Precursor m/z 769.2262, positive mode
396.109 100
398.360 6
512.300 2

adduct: [2M+Na]+
formula: C19H20ClN3O3
instrument: Bruker timsTOF Pro 2
collision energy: 20 eV
ccs: 284.1
